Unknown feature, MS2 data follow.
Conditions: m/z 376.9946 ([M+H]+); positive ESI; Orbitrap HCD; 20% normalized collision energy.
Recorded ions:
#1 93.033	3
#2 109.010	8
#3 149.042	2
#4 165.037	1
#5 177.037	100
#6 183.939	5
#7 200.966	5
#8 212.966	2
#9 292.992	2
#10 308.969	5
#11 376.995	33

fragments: 308.969 C12H10BrN2OS+, 177.037 C10H9OS+, 109.010 C6H5S+
formula: C16H13BrN2O2S
rdbe: 11
smiles: O=C(NCC(c1ccsc1)c1ccco1)c1cncc(Br)c1
